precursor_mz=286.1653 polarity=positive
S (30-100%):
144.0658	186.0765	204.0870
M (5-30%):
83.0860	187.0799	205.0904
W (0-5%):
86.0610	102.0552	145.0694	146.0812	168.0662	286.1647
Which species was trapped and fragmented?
[M+H]+
Elemental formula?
C14H23NO5
SMILES:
O=C(O)CC1COCCN1C(=O)COC1CCCCC1
Instrument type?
Bruker timsTOF Pro 2
CE:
20 eV
Collision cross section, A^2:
168.5
